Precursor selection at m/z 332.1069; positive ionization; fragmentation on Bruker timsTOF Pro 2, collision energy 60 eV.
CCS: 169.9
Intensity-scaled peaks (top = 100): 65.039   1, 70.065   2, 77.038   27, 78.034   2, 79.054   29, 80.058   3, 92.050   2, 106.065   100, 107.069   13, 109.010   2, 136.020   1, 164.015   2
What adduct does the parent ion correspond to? [M+H]+
Which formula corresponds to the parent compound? C16H17N3O3S
Best-matching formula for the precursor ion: C16H18N3O3S+
Exercise: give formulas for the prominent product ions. 106.065 C7H8N+, 77.038 C6H5+
Number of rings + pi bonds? 10
Proposed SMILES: c1(C(=O)O)csc(C2CCCN2C(=O)c2ncc(C)cc2C)n1
